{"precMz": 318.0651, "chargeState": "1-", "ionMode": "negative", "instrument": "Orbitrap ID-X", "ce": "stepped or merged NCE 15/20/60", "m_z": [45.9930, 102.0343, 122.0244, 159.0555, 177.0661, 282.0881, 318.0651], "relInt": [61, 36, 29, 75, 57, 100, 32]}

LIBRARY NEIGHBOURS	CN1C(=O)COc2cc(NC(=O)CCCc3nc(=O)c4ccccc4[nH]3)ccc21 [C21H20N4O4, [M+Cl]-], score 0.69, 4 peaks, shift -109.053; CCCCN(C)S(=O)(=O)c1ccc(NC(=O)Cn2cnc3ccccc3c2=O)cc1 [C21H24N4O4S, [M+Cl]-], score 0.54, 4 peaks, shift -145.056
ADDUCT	[M+Cl]-
NEUTRAL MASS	283.0957
CANDIDATE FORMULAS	C15H13N3O3 (0.0 ppm), C8H13N9OS (-2.4 ppm), C9H14N7O2P (+3.7 ppm); 15 CHNOPSFCl formulas within 5 ppm
FORMULA	C15H13N3O3
SMILES	c1cc(C2Nc3ccccc3C(=O)N2C)ccc1[N+](=O)[O-]
